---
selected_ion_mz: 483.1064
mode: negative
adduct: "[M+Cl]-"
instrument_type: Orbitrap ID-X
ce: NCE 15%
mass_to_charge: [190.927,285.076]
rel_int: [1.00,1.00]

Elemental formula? C22H24O10.
